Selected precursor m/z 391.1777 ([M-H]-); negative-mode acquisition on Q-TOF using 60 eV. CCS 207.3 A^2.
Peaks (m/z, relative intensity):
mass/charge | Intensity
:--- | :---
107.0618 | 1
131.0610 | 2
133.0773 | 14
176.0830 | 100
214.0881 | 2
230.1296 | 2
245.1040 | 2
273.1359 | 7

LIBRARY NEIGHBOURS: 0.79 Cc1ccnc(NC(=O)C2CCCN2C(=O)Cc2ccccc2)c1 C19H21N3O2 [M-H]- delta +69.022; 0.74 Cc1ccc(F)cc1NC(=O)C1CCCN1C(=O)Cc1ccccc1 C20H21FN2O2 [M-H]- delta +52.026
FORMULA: C22H24N4O3
FRAGMENTS: 273.1359 C14H17N4O2-, 176.0830 C9H10N3O-, 133.0773 C8H9N2-
SMILES: O=C(Nc1cccc(N2CCNC2=O)c1)C1CCCN1C(=O)Cc1ccccc1
NAME: N-[3-(2-oxoimidazolidin-1-yl)phenyl]-1-(2-phenylacetyl)pyrrolidine-2-carboxamide
